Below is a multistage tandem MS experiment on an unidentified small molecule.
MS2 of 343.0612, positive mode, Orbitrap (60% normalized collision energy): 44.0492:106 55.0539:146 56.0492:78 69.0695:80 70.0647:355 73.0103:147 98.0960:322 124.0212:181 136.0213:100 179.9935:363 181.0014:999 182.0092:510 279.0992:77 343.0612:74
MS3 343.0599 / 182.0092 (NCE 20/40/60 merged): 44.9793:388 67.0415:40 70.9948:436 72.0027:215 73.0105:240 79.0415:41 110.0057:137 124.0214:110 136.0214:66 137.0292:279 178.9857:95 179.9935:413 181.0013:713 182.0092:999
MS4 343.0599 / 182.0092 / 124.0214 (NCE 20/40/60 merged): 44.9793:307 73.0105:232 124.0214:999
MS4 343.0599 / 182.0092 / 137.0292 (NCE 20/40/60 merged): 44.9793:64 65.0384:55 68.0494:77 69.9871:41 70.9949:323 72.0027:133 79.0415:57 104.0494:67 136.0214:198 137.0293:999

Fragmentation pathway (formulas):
C14H19N2O2S3+, minus C6H11NO2S gives C8H8NS2+, minus C2H2S gives C6H6NS+
C14H19N2O2S3+, minus C6H11NO2S gives C8H8NS2+, minus CHS gives C7H7NS+
1. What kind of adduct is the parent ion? [M+H]+
2. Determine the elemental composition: C14H18N2O2S3
3. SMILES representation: O=S(=O)(c1cc(-c2nc(C)cs2)cs1)N1CCCCCC1
4. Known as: 1-{[4-(4-METHYL-1,3-THIAZOL-2-YL)THIOPHEN-2-YL]SULFONYL}AZEPANE
